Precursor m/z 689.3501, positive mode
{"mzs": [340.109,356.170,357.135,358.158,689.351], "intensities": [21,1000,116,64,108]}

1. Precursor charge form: [2M+Na]+
2. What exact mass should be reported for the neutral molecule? 333.1801
3. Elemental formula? C16H23N5O3
4. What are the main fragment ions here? 356.170 C16H23N5NaO3+
5. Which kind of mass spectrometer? Bruker timsTOF Pro 2
6. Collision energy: stepped 20/40/60 eV
7. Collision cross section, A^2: 263.9
